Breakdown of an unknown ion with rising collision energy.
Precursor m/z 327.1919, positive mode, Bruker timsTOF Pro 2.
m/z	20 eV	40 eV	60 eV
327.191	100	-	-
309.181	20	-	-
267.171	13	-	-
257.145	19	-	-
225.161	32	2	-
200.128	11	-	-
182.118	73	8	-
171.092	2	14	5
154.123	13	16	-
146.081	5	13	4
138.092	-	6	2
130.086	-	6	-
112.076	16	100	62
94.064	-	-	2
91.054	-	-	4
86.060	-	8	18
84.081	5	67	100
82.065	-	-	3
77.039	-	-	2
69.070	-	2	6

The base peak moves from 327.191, C16H27N2O5+, at the lowest energy to 84.081, C5H10N+, at the highest.
Question: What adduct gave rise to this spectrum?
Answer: [M+H]+
Question: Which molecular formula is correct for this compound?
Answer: C16H26N2O5
Question: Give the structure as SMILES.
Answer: CCCC(=O)N1CCCC(C(=O)N2CCOCC2CC(=O)O)C1
